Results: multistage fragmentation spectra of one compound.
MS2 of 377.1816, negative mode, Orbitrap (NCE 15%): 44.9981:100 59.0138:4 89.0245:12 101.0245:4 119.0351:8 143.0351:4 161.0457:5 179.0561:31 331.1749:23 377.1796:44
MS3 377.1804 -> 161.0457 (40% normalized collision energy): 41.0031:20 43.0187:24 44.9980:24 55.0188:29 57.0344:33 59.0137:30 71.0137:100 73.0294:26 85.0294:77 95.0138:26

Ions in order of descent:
C17H29O9- -(C11H20O4)-> C6H9O5-
1. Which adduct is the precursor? [M+HCOO]-
2. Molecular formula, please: C16H28O7
3. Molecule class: Prenol lipids / Terpene glycosides
4. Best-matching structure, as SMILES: CC(C)C1=CCC(C)(O)C(OC2OC(CO)C(O)C(O)C2O)C1
